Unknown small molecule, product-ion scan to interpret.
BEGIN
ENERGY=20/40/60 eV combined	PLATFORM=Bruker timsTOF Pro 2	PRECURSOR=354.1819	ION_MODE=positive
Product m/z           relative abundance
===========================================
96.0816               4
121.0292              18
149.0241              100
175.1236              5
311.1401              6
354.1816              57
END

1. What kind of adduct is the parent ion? [M+H]+
2. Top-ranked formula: C20H23N3O3
3. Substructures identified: amide; tertiary amine; benzene ring; pyridine; pyrrolidine
4. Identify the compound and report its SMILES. c1cc(C(=O)N(C)CC2CCN(C)C2c2cccnc2)cc2c1OCO2
